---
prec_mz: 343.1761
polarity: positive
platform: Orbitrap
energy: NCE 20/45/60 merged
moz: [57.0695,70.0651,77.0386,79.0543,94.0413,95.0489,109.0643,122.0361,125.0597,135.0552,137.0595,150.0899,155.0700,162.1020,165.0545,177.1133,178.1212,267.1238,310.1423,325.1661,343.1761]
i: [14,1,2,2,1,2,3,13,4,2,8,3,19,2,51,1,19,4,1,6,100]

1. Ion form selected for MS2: [M+H]+
2. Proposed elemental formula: C18H22N4O3
3. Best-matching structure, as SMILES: c1(OC)cc(OC)cc(C(=O)NCc2ccnc(N3CCCC3)n2)c1
